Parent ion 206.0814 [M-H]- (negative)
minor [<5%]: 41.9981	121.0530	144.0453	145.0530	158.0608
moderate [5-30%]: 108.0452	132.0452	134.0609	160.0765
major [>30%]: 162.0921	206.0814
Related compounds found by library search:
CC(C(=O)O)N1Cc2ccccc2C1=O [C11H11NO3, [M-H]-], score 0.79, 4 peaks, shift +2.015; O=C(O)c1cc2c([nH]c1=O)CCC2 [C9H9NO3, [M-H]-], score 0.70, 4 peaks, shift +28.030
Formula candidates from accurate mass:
C6H14ClN5O (-0.1 ppm), C5H14N5O2P (+0.8 ppm), C9H15F2NS (-3.1 ppm), C11H13NO3 (-4.2 ppm)
Elemental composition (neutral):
C11H13NO3
What's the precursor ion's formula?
C11H12NO3-
Which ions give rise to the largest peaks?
162.0921 C10H12NO-, 160.0765 C10H10NO-, 134.0609 C8H8NO-, 132.0452 C8H6NO-, 108.0452 C6H6NO-
2D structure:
O=C(O)c1cc2c([nH]c1=O)CCCCC2
Instrument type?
Orbitrap ID-X
Collision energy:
merged NCE 20/30/45/60
